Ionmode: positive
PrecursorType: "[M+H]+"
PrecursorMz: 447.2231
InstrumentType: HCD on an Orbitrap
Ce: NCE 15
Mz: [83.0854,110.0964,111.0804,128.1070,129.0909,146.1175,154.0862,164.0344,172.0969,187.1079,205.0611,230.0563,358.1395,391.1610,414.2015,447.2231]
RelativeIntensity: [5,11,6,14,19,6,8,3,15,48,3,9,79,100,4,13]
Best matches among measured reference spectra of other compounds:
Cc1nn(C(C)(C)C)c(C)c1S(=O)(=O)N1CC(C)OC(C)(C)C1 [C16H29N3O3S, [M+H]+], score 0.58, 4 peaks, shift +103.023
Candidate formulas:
C22H30N4O6 (-1.6 ppm), C18H32ClFN8S (+3.4 ppm), C15H36ClFN8S2 (-4.2 ppm), C18H37F2N2O4PS (-4.8 ppm); 77 CHNOPSFCl formulas within 5 ppm
From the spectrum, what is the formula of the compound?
C22H30N4O6
Write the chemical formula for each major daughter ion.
391.1610 C18H23N4O6+; 358.1395 C18H20N3O5+; 187.1079 C8H15N2O3+
Identify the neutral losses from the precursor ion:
C4H8 (butene) to 391.1610
Proposed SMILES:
CC(C)(C)OC(=O)Nc1ccc(-c2cc(C(=O)NCCCCCCC(=O)NO)no2)cc1
